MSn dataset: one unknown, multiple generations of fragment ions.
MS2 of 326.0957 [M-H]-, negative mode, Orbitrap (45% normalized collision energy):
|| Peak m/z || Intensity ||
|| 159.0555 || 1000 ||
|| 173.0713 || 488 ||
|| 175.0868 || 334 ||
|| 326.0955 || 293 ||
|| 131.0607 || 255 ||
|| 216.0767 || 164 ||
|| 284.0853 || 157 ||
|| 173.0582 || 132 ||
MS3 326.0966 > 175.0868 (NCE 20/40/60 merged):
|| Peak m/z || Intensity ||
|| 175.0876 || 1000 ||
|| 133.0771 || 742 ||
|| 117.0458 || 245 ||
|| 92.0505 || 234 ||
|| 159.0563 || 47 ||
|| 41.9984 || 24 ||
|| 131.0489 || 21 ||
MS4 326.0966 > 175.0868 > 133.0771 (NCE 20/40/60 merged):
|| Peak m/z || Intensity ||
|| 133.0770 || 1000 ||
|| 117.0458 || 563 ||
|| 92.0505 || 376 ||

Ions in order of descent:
C17H16N3O2S- -(C7H5NOS)-> C10H11N2O- -(C2H2O)-> C8H9N2-
Which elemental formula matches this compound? C17H17N3O2S
Can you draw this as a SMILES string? CC(=O)Nc1ccc(C2=NN(C(C)=O)C(c3cccs3)C2)cc1
